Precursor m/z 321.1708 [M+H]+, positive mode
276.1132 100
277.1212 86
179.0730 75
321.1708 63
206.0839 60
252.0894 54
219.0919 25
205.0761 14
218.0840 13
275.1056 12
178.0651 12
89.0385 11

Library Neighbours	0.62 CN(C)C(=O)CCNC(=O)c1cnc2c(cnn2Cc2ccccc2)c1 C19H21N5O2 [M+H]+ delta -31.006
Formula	C19H20N4O
Neutral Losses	C2H7N (dimethylamine or ethylamine) to 276.1132
Class	Organoheterocyclic compounds > Benzimidazoles > Phenylbenzimidazoles
Smiles	c1(-c2nc3cccc4c3n2CCNC4=O)ccc(CN(C)C)cc1
Instrument	Orbitrap ID-X, MSn scans merged into one pseudo-MS2
Collision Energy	NCE 20/40/45/60 merged
